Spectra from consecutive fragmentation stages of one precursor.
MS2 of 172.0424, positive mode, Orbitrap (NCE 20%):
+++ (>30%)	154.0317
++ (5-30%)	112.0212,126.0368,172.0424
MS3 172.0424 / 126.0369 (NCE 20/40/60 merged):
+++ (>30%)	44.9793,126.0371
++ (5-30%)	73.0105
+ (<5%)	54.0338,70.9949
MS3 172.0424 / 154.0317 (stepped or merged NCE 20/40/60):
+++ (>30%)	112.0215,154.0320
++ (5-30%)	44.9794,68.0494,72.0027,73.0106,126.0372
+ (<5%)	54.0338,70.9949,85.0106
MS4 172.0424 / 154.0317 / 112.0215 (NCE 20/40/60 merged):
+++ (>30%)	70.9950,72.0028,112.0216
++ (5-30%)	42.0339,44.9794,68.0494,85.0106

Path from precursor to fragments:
C7H10NO2S+, minus CH2O2 gives C6H8NS+
C7H10NO2S+, minus H2O gives C7H8NOS+, minus C2H2O gives C5H6NS+
1. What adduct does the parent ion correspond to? [M+H]+
2. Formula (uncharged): C7H9NO2S
3. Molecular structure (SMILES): Cc1csc(CCC(=O)O)n1
